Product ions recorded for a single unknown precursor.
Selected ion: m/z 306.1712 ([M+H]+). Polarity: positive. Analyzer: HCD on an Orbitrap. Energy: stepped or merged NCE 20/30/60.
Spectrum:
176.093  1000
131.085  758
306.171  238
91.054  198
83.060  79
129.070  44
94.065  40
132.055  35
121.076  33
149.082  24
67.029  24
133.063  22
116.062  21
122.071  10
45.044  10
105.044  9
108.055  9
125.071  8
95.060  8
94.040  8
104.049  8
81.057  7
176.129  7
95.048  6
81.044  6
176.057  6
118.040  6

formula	C18H19N5
smiles	Cc1cnn(-c2cc(NC3CCCc4ccccc43)ncn2)c1
